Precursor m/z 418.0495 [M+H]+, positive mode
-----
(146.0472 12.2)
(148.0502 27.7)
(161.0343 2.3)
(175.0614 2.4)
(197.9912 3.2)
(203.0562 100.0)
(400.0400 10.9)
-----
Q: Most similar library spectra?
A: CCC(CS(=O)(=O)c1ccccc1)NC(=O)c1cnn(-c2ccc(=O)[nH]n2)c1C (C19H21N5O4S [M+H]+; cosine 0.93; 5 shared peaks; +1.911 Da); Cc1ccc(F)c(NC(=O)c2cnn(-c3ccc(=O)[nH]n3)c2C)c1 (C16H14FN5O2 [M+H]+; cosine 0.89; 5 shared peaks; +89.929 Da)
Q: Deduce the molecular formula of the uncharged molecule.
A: C17H16BrN5O3
Q: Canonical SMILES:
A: Cc1c(C(=O)NCC(O)c2cccc(Br)c2)cnn1-c1ccc(=O)[nH]n1
Q: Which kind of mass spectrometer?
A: Orbitrap ID-X
Q: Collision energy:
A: NCE 15/20/60 merged
